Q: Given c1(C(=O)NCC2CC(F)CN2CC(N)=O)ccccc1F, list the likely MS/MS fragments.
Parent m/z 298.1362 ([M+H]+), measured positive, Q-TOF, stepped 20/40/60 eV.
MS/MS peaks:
75.0232;2.1
94.0657;23.6
95.0297;14.4
114.0720;20.2
123.0249;59.6
139.0872;3.5
159.0937;7.5
224.0891;2.4
233.1094;4.5
253.1160;100.0
298.1367;49.1
